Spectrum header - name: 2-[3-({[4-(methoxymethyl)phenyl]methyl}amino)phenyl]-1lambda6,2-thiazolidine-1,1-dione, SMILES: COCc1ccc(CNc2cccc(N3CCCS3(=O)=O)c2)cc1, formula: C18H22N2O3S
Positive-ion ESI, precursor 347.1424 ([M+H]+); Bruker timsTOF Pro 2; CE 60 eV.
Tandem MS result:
BEGIN PEAKS
91.0546=1000 C7H7+
119.0497=753 C8H7O+
105.0703=623 C8H9+
103.0546=386 C8H7+
135.0810=333 C9H11O+
77.0390=198 C6H5+
79.0546=186 C6H7+
132.0686=73 C8H8N2+
107.0860=26 C8H11+
END PEAKS
